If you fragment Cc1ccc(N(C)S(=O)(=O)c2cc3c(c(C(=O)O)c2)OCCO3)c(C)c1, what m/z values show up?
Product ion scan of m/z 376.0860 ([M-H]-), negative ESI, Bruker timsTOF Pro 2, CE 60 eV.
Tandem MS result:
No.,mass,Rel. Int.
1,134.098,100
2,130.066,14
3,132.081,8
4,63.963,4
Collision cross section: 191.1
